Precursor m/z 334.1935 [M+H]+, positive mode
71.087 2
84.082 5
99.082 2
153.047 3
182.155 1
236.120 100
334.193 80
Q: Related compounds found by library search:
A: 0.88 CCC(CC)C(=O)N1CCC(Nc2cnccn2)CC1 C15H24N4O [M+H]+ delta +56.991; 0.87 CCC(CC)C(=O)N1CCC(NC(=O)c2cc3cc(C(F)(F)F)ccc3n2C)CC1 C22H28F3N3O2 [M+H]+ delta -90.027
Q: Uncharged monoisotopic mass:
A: 333.1853
Q: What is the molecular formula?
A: C18H24FN3O2
Q: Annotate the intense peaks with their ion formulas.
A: 236.120 C12H15FN3O+, 84.082 C5H10N+
Q: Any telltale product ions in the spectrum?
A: 84.082 = tetrahydropyridinium (piperidine type)
Q: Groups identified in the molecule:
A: amide; benzene ring; piperidine; aryl fluoride
Q: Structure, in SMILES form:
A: CCC(CC)C(=O)N1CCC(Nc2nc3cc(F)ccc3o2)CC1
Q: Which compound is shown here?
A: 2-ethyl-1-{4-[(5-fluoro-1,3-benzoxazol-2-yl)amino]piperidin-1-yl}butan-1-one
Q: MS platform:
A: Bruker timsTOF Pro 2
Q: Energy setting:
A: 20 eV
Q: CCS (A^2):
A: 178.8
